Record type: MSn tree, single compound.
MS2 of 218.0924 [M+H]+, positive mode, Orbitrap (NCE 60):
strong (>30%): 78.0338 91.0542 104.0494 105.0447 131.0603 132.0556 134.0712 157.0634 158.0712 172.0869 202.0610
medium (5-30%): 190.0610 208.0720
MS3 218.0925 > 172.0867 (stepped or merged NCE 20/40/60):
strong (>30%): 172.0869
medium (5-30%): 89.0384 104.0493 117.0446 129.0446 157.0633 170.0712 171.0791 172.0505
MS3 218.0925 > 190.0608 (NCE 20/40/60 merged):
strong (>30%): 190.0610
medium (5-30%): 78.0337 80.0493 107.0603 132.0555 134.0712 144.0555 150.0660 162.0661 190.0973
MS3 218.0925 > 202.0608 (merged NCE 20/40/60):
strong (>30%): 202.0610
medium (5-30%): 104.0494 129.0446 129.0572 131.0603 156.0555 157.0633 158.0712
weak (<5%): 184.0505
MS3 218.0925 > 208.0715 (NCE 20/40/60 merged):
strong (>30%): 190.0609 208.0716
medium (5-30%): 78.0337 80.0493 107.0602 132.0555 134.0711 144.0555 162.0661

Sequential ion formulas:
C11H12N3O2+ -(CH2O2)-> C10H10N3+
C11H12N3O2+ -(C2H4)-> C9H8N3O2+
C11H12N3O2+ -(CH4)-> C10H8N3O2+
FORMULA: C11H11N3O2
SMILES: Cn1ncc2c(C(=O)O)cc(C3CC3)nc21
